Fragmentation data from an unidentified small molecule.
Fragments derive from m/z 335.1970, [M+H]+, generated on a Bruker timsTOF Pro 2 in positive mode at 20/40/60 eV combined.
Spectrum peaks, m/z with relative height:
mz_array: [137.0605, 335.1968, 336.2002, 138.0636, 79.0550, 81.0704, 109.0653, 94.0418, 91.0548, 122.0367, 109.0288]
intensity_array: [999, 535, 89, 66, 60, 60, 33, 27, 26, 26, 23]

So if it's [M+H]+, the molecule itself is 335.1970 - 1.0073 = 334.1897 Da.
Even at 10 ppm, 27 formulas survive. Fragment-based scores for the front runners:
C11H26N8O2S -0.7 ppm, 89%
C18H26N2O4 +1.4 ppm, 94%
C12H27N6O3P +4.5 ppm, 89%
C11H23FN8O3 +6.0 ppm, 89%
C14H22N8O2 +9.4 ppm, 89%
Given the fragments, C18H26N2O4 is the most plausible formula (+1.4 ppm; RDBE 7).
The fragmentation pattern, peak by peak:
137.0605 C8H9O2+, loss of C10H18N2O2
109.0653 C7H9O+, loss of C11H18N2O3
81.0704 C6H9+, loss of C12H18N2O4
79.0550 C6H7+, loss of C12H20N2O4
Pieces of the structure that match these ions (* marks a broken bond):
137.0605 *C(=O)c1ccoc1C(C)C
109.0653 *c1ccoc1C(C)C
Solution: (2R,5S)-5-{1-[2-(propan-2-yl)furan-3-carbonyl]piperidin-4-yl}oxolane-2-carboxamide (C18H26N2O4), SMILES CC(C)c1occc1C(=O)N1CCC(C2CCC(C(N)=O)O2)CC1.
